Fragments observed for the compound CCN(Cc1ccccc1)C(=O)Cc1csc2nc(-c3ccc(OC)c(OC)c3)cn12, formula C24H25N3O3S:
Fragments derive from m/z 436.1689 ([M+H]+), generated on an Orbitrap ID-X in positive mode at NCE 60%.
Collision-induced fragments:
moderate: m/z 110.0595 / 177.0779 / 235.0531 / 257.0378 / 259.0527 / 286.0408 / 420.1374
intense: m/z 91.0537 / 95.0121 / 274.0770 / 285.0328 / 301.0640
